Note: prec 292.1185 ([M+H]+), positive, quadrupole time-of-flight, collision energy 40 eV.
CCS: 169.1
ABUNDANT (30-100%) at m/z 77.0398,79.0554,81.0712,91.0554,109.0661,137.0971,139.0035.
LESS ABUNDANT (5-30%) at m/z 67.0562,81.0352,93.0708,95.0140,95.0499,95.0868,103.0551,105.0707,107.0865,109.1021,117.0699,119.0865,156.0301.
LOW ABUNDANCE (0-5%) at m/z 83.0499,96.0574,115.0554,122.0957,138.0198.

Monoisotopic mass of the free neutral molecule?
291.1107
Candidate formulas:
C6H19F2N7S2 (+0.3 ppm), C8H17N7O3S (-0.5 ppm), C15H17NO5 (+1.9 ppm), C14H18N3O2P (-8.4 ppm); 28 CHNOPSFCl formulas within 10 ppm
Proposed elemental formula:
C15H17NO5
What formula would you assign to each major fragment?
139.0035 C6H3O4+; 137.0971 C9H13O+; 109.0661 C7H9O+; 107.0865 C8H11+; 91.0554 C7H7+; 81.0712 C6H9+; 79.0554 C6H7+; 77.0398 C6H5+
Best-matching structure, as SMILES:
O=C(O)c1ccc(C(=O)NC2C3CCOC3C23CCC3)o1
Any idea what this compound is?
5-({4-oxaspiro[bicyclo[3.2.0]heptane-6,1'-cyclobutan]-7-yl}carbamoyl)furan-2-carboxylic acid
